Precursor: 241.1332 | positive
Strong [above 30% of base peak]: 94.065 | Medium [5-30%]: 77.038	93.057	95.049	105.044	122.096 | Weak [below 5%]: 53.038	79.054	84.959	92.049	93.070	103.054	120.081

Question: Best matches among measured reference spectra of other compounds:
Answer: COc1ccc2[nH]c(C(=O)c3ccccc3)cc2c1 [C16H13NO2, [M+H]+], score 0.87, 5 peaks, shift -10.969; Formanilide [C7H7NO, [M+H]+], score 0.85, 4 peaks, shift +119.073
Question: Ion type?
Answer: [M+H]+
Question: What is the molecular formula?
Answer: C15H16N2O
Question: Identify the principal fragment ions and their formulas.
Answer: 94.065 C6H8N+, 93.057 C6H7N+, 77.038 C6H5+
Question: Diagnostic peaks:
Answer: 77.038 = phenyl
Question: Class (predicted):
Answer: Benzene and substituted derivatives / N-phenylureas
Question: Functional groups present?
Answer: urea; benzene ring
Question: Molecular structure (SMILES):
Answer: CCc1ccc(NC(=O)Nc2ccccc2)cc1
Question: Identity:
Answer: INH14
Question: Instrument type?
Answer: Orbitrap ID-X
Question: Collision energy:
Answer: 60% (normalized)
